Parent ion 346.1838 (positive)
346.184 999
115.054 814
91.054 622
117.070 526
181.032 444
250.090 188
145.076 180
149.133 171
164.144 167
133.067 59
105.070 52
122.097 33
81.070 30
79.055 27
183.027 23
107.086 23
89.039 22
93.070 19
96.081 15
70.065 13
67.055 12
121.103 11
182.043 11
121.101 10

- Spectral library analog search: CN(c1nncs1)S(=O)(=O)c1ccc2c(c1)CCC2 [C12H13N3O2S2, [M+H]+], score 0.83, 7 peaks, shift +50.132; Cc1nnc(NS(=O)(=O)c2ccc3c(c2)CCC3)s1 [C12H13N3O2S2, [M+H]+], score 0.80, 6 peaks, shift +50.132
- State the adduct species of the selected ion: [M+H-H2O]+
- So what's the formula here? C20H29NO3S
- Major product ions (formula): 250.090 C13H16NO2S+; 181.032 C9H9O2S+; 164.144 C11H18N+; 149.133 C11H17+; 117.070 C9H9+; 115.054 C9H7+; 105.070 C8H9+; 91.054 C7H7+
- Degrees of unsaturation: 7
- 2D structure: CC1CCC(O)C(C2CCCN2S(=O)(=O)c2ccc(C3CC3)cc2)C1
- Name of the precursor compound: 2-[1-(4-cyclopropylbenzenesulfonyl)pyrrolidin-2-yl]-4-methylcyclohexan-1-ol
- MS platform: Bruker timsTOF Pro 2
- Collision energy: stepped 20/40/60 eV
- CCS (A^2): 181.8
